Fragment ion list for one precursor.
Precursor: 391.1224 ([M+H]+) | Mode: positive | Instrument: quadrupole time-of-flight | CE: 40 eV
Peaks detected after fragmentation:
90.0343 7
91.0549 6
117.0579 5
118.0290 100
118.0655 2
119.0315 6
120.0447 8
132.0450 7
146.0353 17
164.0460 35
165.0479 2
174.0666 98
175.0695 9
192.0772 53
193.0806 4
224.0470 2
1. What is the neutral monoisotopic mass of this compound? 390.1140
2. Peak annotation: 192.0772 C9H10N3O2+; 174.0666 C9H8N3O+; 118.0290 C7H4NO+
3. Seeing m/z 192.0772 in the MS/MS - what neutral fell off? C9H7F2NO2
4. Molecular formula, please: C18H16F2N4O4
5. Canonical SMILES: C(C)n1nnc2cc(C(=O)OCC(=O)Nc3ccccc3OC(F)F)ccc21
